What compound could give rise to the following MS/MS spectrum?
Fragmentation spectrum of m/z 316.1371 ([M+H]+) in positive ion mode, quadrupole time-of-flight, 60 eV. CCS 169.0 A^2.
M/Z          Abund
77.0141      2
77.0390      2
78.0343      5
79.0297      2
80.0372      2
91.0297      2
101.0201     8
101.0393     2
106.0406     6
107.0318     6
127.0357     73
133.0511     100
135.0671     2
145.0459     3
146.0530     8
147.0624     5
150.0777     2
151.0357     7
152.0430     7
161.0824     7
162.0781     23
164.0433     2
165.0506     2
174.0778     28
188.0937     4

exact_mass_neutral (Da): 315.1296
Identify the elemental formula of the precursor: C16H16F2N5+
Propose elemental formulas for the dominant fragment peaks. 174.0778 C8H8N5+; 133.0511 C6H5N4+; 127.0357 C7H5F2+
Fragment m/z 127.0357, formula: C7H5F2+
m/z 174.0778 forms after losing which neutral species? C8H8F2
Elemental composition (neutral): C16H15F2N5
Sum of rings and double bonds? 11
Substructure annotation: aniline nitrogen, benzene ring, pyrazole, pyrimidine, aryl fluoride
Deduced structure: Cn1ncc2c(N3CC(Cc4ccc(F)c(F)c4)C3)ncnc21
